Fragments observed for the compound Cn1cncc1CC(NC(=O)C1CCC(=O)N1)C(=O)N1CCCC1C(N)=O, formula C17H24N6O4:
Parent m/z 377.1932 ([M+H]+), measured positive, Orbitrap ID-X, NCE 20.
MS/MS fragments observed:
(377.1936, 1000), (263.1141, 334), (235.1196, 45), (115.0866, 24)
